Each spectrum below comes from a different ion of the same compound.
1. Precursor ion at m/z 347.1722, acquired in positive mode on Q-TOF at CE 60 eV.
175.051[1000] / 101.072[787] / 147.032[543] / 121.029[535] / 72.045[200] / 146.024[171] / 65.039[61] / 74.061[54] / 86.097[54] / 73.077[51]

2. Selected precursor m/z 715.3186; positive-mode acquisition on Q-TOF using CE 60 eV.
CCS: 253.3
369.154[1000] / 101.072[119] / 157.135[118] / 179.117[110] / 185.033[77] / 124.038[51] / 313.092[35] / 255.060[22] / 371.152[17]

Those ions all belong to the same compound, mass 346.1649 from 347.1722 as [M+H]+; 346.1647 from 715.3186 as [2M+Na]+.
Which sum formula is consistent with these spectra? C17H22N4O4
Can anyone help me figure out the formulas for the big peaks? from the [M+H]+ precursor, 175.051 C9H7N2O2+; 121.029 C7H5O2+; 101.072 C4H9N2O+; 72.045 C3H6NO+; 65.039 C5H5+
Proposed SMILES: CN(CC(=O)NC(C)(C)C)Cc1nc(-c2ccc3c(c2)OCO3)no1
